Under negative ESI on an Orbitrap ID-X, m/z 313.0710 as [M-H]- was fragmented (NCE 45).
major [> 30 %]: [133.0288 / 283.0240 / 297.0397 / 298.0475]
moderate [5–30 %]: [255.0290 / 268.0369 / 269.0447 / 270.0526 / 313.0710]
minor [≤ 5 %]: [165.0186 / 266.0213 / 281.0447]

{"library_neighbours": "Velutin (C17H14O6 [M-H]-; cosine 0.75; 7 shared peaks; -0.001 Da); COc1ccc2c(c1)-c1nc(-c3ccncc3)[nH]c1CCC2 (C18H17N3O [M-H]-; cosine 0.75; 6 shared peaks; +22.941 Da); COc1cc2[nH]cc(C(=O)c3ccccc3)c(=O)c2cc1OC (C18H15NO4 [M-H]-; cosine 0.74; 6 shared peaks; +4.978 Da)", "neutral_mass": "314.0790", "formula": "C17H14O6", "fragments": "298.0475 C16H10O6-; 297.0397 C16H9O6-; 283.0240 C15H7O6-; 270.0526 C15H10O5-; 269.0447 C15H9O5-; 268.0369 C15H8O5-; 266.0213 C15H6O5-; 255.0290 C14H7O5-", "neutral_losses": "CH3 (a methyl radical) to 298.0475", "class": "Phenylpropanoids and polyketides / Flavonoids", "groups": "phenol; methoxy; benzene ring", "smiles": "COc1cc(OC)c2c(=O)cc(-c3ccc(O)c(O)c3)oc2c1", "name": "5,7-Dimethoxyluteolin"}
